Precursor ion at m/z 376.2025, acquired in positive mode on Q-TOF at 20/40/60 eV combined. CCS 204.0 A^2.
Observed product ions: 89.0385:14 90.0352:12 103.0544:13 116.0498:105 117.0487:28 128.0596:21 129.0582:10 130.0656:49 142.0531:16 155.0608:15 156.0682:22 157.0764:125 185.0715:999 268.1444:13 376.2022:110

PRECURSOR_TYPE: [M+H]+. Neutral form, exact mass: 375.1947. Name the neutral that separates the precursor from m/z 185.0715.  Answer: C12H17NO. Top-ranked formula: C23H25N3O2. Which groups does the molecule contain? amide, benzene ring, piperidine, pyrazole. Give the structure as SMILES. Cc1ccc(OC2CCN(C(=O)c3ccc(-n4ccc(C)n4)cc3)CC2)cc1.
